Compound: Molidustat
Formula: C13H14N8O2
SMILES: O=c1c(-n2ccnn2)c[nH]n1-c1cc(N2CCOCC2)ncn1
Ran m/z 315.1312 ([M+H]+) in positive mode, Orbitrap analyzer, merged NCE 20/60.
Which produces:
93.0448 5
135.0667 7 C6H7N4+
137.0711 23
147.0554 5 C8H7N2O+
166.0978 7 C8H12N3O+
180.1009 19
190.0978 5
191.0931 5
206.1041 15 C9H12N5O+
207.0881 39
233.1151 8
315.1322 100 C13H15N8O2+
